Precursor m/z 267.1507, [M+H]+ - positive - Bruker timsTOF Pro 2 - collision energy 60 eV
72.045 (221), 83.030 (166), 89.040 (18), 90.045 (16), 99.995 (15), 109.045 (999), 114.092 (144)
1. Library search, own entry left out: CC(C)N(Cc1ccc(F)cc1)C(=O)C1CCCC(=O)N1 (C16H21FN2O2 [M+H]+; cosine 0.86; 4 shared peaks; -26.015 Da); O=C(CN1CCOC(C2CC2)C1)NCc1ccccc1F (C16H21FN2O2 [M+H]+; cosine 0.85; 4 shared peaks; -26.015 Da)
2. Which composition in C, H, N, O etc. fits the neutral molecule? C14H19FN2O2
3. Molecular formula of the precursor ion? C14H20FN2O2+
4. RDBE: 6
5. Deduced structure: CN(C)C(=O)CCCC(=O)NCc1ccc(F)cc1
